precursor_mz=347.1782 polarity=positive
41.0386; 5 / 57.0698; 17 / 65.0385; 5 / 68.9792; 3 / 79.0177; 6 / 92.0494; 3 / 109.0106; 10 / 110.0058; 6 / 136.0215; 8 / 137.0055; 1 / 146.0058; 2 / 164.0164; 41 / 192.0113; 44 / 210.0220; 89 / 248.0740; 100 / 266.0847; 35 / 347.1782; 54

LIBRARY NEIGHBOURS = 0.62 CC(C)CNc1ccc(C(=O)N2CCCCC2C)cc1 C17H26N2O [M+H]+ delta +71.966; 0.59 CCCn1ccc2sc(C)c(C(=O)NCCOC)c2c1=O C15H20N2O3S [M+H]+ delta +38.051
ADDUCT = [M+H]+
FORMULA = C19H26N2O2S
DIAGNOSTIC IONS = 57.0698 = butyl cation
SMILES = Cc1sc2ccn(CC(C)C)c(=O)c2c1C(=O)N1CCCCCC1
NAME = 3-(AZEPANE-1-CARBONYL)-2-METHYL-5-(2-METHYLPROPYL)-4H,5H-THIENO[3,2-C]PYRIDIN-4-ONE
INSTRUMENT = Orbitrap ID-X, MSn scans merged into one pseudo-MS2
COLLISION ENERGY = NCE 20/30/40/60 merged
